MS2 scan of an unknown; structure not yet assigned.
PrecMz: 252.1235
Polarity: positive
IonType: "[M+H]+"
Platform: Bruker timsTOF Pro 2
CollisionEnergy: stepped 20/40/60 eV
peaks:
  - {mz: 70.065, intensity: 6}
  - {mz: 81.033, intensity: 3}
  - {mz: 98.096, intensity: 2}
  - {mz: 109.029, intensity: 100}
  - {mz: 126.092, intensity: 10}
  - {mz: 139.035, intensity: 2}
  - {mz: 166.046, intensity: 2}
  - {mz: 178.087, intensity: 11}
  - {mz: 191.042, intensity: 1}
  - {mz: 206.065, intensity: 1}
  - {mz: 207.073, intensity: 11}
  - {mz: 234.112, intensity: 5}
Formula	C13H17NO4
Smiles	Cc1ccoc1C(=O)N(CC(C)C(=O)O)C1CC1
